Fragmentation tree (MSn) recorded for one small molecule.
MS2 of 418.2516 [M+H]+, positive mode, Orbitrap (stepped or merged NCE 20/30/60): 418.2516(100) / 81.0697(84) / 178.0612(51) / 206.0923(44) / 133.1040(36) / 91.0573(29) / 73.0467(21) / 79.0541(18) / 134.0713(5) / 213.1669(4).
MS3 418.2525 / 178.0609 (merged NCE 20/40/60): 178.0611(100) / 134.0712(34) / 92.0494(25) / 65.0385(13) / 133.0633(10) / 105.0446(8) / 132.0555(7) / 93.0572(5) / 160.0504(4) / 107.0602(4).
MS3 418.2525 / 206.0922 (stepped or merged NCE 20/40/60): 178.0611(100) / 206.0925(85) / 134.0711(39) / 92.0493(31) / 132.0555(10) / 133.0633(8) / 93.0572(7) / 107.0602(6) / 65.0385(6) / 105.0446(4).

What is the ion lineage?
C22H36N3O3Si+, minus C14H28OSi gives C8H8N3O2+
C22H36N3O3Si+, minus C12H24OSi gives C10H12N3O2+
Question: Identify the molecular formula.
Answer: C22H35N3O3Si
Question: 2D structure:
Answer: CCOC(=O)c1ccc2c(c1)nc(N)n2C1CCC(O[Si](C)(C)C(C)(C)C)CC1
